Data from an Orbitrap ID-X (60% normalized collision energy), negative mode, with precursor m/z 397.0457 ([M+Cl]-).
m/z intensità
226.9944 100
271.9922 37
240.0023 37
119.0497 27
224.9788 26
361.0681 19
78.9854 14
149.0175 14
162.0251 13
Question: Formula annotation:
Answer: C17H18N2O3S2
Question: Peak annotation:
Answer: 361.0681 C17H17N2O3S2-, 162.0251 C8H6N2S-, 149.0175 C7H5N2S-, 119.0497 C8H7O-, 78.9854 CH3O2S-
Question: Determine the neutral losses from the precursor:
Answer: ClH (hydrogen chloride) to 361.0681
Question: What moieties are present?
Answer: sulfone; methoxy; benzene ring; thiazole
Question: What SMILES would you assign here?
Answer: COc1ccc(CCNc2nc3c(S(C)(=O)=O)cccc3s2)cc1
Question: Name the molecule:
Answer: 4-methanesulfonyl-N-[2-(4-methoxyphenyl)ethyl]-1,3-benzothiazol-2-amine
